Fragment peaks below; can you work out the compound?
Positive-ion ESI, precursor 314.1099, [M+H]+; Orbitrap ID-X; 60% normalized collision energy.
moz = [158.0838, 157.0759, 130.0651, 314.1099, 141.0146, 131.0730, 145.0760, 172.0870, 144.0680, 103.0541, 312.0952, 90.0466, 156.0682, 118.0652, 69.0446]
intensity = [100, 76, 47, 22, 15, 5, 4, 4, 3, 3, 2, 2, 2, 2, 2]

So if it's [M+H]+, the molecule itself is 314.1099 - 1.0073 = 313.1026 Da.
formula_candidates=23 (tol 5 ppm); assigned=C17H13F2N3O; error=-0.1 ppm; rdbe=12
Key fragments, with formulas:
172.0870 C10H10N3+, loss of C7H4F2O
158.0838 C10H10N2+, loss of C7H4F2NO
157.0759 C10H9N2+, loss of C7H5F2NO
145.0760 C9H9N2+, loss of C8H5F2NO
144.0680 C9H8N2+, loss of C8H6F2NO
141.0146 C7H3F2O+, loss of C10H11N3
Q: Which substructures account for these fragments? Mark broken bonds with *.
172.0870 *NCc1ccc(-n2ccnc2)cc1
158.0838 *Cc1ccc(-n2ccnc2)cc1
157.0759 *Cc1ccc(-n2ccnc2)cc1
145.0760 *c1ccc(-n2ccnc2)cc1
The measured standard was 3,4-DIFLUORO-N-{[4-(1H-IMIDAZOL-1-YL)PHENYL]METHYL}BENZAMIDE (C17H13F2N3O), SMILES O=C(NCc1ccc(-n2ccnc2)cc1)c1ccc(F)c(F)c1.
